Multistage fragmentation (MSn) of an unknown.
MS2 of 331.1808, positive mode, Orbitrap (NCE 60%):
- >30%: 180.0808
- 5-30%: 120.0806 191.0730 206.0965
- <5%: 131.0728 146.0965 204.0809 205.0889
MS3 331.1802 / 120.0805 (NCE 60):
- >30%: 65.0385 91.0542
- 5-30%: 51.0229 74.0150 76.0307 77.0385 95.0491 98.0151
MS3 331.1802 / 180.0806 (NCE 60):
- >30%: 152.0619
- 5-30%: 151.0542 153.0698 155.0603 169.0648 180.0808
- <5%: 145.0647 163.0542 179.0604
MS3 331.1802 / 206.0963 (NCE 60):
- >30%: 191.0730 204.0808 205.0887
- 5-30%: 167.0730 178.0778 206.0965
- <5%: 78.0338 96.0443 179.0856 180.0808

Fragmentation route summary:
C22H23N2O+, minus C14H13NO gives C8H10N+
C22H23N2O+, minus C9H13NO gives C13H10N+
C22H23N2O+, minus C7H11NO gives C15H12N+
Determine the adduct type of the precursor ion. [M+H]+
What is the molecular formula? C22H22N2O
What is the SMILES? Cc1ccc(NCC(O)Cn2c3ccccc3c3ccccc32)cc1
